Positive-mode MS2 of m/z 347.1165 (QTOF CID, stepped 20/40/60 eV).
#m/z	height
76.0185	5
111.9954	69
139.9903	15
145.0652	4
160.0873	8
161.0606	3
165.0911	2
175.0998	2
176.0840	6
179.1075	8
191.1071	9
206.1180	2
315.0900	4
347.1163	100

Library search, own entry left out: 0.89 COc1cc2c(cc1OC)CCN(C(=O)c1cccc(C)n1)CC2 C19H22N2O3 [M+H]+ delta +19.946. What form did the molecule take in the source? [M+H]+. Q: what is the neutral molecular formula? C18H19ClN2O3. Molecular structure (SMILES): COc1cc2c(cc1OC)CCN(C(=O)c1ccc(Cl)cn1)CC2.
